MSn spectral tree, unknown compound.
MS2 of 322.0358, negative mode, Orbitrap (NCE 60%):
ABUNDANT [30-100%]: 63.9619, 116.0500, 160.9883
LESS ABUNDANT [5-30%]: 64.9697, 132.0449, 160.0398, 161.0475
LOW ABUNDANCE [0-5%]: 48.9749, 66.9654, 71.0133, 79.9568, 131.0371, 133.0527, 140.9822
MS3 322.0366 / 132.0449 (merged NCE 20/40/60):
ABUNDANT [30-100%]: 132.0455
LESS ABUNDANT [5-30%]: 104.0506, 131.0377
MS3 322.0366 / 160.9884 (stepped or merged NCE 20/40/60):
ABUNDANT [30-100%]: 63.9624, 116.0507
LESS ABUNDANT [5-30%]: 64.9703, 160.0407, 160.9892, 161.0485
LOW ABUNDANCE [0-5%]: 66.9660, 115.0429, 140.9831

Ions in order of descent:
C12H11F3NO4S-, minus C4H5F3O3S gives C8H6NO-
adduct	[M-H]-
formula	C12H12F3NO4S
smiles	O=C(O)c1ccc2c(c1)CCN2S(=O)(=O)CCC(F)(F)F
